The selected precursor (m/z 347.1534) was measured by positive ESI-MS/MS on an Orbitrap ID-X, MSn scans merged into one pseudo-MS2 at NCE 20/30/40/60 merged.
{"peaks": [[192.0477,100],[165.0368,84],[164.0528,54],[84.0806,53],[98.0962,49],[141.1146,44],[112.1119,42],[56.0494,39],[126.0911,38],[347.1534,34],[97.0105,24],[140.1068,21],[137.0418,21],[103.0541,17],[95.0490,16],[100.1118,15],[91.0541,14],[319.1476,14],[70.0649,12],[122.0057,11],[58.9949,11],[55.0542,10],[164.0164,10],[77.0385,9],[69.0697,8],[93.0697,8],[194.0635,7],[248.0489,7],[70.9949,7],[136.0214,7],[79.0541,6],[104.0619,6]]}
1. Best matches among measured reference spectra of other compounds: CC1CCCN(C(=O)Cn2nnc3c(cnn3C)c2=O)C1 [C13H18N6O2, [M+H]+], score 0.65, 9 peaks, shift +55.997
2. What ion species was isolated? [M+H]+
3. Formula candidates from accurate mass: C17H22N4O2S (-0.6 ppm), C14H20F2N4O4 (+2.5 ppm), C10H22N10S2 (-2.6 ppm), C13H25ClF2N2O4 (-2.8 ppm); 34 CHNOPSFCl formulas within 5 ppm
4. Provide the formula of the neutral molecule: C17H22N4O2S
5. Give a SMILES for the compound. CC1CCN(C(=O)Cn2nnc3sc4c(c3c2=O)CCCC4)CC1
